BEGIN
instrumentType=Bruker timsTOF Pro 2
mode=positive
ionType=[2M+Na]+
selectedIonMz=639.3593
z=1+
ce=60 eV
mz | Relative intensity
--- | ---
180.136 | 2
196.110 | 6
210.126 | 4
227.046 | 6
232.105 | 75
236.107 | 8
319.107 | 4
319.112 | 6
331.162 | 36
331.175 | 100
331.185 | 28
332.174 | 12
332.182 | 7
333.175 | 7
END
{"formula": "C15H24N4O3", "fragments": "331.175 C15H24N4NaO3+, 232.105 C10H15N3NaO2+", "smiles": "Cc1cc(C(=O)NC2CCN(C(=O)NC(C)(C)C)CC2)on1"}
